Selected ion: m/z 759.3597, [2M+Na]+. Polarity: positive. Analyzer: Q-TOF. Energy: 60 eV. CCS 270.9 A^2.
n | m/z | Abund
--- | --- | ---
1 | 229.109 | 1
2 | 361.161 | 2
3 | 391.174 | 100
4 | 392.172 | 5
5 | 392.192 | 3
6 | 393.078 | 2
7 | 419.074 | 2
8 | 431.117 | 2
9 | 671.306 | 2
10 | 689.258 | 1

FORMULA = C20H24N4O3
PRECURSOR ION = C40H48N8NaO6+
FRAGMENTS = 391.174 C20H24N4NaO3+
SMILES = COC1CC(c2nc(C3CC3)n[nH]2)N(C(=O)C2OCCc3ccccc32)C1
